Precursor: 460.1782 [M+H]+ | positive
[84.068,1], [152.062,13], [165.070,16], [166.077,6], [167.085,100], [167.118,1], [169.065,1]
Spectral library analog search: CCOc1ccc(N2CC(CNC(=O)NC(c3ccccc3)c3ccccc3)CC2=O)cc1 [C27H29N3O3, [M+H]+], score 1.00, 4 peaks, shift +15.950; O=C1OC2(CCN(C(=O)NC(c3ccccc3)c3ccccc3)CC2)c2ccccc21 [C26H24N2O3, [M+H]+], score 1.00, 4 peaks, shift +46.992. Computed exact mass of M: 459.1714. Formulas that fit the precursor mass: C12H29F3N5O8P (+0.7 ppm), C27H26ClN3O2 (-0.9 ppm), C16H30F5NO6S (-1.0 ppm); 111 CHNOPSFCl formulas within 5 ppm. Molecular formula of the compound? C27H26ClN3O2. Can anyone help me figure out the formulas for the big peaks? 167.085 C13H11+; 166.077 C13H10+; 165.070 C13H9+. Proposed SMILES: O=C1CC(N2CCN(C(c3ccccc3)c3ccccc3)CC2)C(=O)N1c1ccccc1Cl. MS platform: Orbitrap ID-X. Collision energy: NCE 60.
